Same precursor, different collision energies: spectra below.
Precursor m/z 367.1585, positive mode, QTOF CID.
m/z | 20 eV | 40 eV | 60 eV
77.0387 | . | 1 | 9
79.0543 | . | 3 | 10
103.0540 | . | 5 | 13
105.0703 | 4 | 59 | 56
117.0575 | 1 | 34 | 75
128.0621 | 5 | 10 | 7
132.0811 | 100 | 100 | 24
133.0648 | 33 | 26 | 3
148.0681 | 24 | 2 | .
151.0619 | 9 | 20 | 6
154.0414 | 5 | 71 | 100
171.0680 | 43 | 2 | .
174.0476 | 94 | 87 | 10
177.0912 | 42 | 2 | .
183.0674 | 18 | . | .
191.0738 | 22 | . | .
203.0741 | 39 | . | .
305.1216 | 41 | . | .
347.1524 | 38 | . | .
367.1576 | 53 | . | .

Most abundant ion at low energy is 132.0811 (C9H10N+); at high energy it is 154.0414 (C6H5FN3O+).
ADDUCT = [M+H]+
FRAGMENTS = 347.1524 C17H20FN4O3+, 305.1216 C15H15F2N4O+, 203.0741 C7H9F2N4O+, 191.0738 C6H9F2N4O+, 183.0674 C7H8FN4O+, 177.0912 C11H13O2+, 174.0476 C6H6F2N3O+, 171.0680 C6H8FN4O+
FORMULA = C17H20F2N4O3
SMILES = Cn1cc(NC(=O)NCC2(c3ccccc3)COCCO2)c(C(F)F)n1
